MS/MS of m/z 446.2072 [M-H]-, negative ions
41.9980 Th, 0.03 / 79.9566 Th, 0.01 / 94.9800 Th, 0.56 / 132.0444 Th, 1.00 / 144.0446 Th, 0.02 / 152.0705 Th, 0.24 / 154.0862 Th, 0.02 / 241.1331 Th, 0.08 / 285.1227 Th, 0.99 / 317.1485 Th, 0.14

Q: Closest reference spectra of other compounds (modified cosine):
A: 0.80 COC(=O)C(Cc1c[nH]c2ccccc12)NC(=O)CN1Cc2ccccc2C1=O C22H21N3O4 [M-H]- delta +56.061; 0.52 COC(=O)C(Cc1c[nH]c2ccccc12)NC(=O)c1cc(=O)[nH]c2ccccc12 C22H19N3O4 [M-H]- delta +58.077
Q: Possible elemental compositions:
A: C19H26FN9O3 (+0.5 ppm), C16H30ClF4N7O (+1.8 ppm), C26H29N3O4 (-3.0 ppm), C15H34FN5O7S (-4.1 ppm), C13H28F3N9O5 (-4.6 ppm); 67 CHNOPSFCl formulas within 5 ppm
Q: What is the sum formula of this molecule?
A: C26H29N3O4
Q: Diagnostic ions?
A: 41.9980 = cyanate
Q: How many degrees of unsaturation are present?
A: 14
Q: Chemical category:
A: Organic acids and derivatives > Carboxylic acids and derivatives
Q: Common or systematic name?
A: EiM08-03966
Q: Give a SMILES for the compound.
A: COC(=O)C(Cc1c[nH]c2ccccc12)NC(=O)C(CC(C)C)N1Cc2ccccc2C1=O
Q: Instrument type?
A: Orbitrap ID-X
Q: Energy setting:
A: NCE 30%
